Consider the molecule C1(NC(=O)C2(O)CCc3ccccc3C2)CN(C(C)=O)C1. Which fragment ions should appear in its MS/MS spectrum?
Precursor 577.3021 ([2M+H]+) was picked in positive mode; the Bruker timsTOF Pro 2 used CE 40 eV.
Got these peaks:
(289.1547,100), (271.1441,78),
(116.0713,14), (157.0660,9),
(212.1078,8), (141.0669,8),
(248.1286,8), (230.1180,7),
(229.1349,5), (143.0826,5),
(174.0929,3), (247.1438,2)
